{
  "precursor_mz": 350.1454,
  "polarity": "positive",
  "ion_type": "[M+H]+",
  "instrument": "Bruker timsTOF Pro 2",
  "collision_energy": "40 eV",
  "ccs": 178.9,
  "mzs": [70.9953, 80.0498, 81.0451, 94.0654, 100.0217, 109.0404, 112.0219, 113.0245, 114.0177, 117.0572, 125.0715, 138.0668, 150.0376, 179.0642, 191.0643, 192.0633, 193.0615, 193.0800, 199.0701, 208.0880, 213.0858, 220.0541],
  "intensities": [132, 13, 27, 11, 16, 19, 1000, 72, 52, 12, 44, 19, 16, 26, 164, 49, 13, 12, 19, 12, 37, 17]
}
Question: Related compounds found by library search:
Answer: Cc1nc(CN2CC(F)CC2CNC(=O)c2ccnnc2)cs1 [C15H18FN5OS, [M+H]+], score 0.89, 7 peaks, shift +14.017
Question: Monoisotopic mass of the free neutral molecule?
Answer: 349.1373
Question: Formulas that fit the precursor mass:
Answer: C11H23F3N3O4P (+0.8 ppm), C16H20FN5OS (+2.5 ppm), C10H25ClFN5O3S (+8.8 ppm); 62 CHNOPSFCl formulas within 10 ppm
Question: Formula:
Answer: C16H20FN5OS
Question: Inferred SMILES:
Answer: C(=O)(c1ccnnc1)N(C)CC1CC(F)CN1Cc1csc(C)n1
